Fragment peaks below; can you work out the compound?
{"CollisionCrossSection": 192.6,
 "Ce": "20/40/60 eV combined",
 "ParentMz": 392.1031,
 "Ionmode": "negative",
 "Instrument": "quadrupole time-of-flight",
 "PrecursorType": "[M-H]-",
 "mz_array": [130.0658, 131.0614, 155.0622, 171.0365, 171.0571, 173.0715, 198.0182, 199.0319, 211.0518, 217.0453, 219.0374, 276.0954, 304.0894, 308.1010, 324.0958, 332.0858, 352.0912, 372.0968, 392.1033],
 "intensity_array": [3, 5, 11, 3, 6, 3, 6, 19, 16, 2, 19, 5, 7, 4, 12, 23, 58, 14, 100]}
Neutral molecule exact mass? 393.1100
Main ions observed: 352.0912 C19H12F2N3O2-; 332.0858 C19H11FN3O2-; 211.0518 C12H7N2O2-
Suggest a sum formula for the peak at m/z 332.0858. C19H11FN3O2-
Which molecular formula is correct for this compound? C19H15F4N3O2
Substructures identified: amide; benzene ring; pyrazole; trifluoromethyl; aryl fluoride
Suggested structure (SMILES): Cc1ccc(-n2[nH]c(C(=O)NC(c3ccc(F)cc3)C(F)(F)F)cc2=O)cc1
